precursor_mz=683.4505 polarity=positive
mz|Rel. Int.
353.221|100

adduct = [2M+Na]+
formula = C20H30N2O2
instrument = Bruker timsTOF Pro 2
collision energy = stepped 20/40/60 eV
ccs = 265.9
